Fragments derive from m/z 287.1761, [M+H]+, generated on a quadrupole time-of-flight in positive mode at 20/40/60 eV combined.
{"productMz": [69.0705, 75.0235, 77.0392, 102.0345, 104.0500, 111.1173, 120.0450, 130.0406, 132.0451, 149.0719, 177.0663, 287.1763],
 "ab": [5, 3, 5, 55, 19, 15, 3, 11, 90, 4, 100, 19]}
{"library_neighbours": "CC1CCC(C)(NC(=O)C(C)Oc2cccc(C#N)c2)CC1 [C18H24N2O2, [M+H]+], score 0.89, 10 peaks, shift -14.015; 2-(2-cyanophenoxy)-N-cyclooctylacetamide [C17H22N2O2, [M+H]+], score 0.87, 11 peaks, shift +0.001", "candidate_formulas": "C9H24ClFN6O (+1.4 ppm), C14H23FN2O3 (-1.6 ppm), C17H22N2O2 (+2.4 ppm), C11H24F2N2O4 (-5.6 ppm); 16 CHNOPSFCl formulas within 10 ppm", "formula": "C17H22N2O2", "fragments": "177.0663 C9H9N2O2+; 132.0451 C8H6NO+; 111.1173 C8H15+; 104.0500 C7H6N+; 102.0345 C7H4N+", "diagnostic_ions": "77.0392 = phenyl", "smiles": "N#Cc1cccc(OCC(=O)NC2CCCCCCC2)c1"}
